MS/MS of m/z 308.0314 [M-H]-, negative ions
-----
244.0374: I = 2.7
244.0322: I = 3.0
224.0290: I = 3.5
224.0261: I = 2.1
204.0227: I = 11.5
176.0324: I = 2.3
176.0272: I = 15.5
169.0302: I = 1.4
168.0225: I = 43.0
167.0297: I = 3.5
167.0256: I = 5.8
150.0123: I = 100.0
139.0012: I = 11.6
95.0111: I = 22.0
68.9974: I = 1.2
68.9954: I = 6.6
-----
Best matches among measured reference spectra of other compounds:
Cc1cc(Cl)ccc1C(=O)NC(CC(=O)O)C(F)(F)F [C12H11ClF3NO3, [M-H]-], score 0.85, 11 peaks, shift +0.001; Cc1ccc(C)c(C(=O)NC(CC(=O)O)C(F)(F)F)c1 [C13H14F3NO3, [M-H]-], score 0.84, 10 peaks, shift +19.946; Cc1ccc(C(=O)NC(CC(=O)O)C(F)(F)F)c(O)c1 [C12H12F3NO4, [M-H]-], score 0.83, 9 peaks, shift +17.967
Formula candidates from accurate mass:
C12H11ClF3NO3 (+2.3 ppm), C16H11N3S2 (-2.5 ppm), C13H12NO6P (-5.0 ppm), C7H18Cl2N3O4P (-8.2 ppm); 68 CHNOPSFCl formulas within 10 ppm
Anyone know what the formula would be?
C12H11ClF3NO3
Exercise: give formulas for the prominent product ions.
176.0272 C10H7ClN-, 168.0225 C8H7ClNO-, 95.0111 C3H2F3-
Degree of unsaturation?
6
Predicted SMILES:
Cc1ccc(C(=O)NC(CC(=O)O)C(F)(F)F)cc1Cl
MS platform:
Bruker timsTOF Pro 2
CE:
40 eV
CCS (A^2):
164.9
